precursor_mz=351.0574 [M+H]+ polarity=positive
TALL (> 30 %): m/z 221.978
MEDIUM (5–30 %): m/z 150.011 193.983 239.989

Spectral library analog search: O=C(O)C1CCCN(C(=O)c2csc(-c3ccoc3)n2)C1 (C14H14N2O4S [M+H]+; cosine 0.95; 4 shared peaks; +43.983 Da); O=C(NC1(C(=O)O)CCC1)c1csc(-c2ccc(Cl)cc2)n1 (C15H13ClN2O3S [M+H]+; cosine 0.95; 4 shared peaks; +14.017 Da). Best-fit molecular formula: C16H15ClN2O3S. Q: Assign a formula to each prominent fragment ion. 221.978 C10H5ClNOS+, 193.983 C9H5ClNS+. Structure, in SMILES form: O=C(O)C1CCCN(C(=O)c2csc(-c3ccc(Cl)cc3)n2)C1. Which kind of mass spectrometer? Bruker timsTOF Pro 2. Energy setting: 40 eV. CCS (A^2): 177.9.
